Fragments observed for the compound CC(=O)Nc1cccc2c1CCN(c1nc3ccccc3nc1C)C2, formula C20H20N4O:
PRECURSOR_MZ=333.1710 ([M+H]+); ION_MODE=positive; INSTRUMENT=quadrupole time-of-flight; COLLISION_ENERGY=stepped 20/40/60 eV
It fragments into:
above 30% of base peak: 132.0814 / 143.0611 / 333.1718. 5-30%: 102.0341 / 115.0548 / 117.0579 / 120.0814 / 145.0769 / 160.0875 / 172.0876 / 173.0603 / 174.0920.
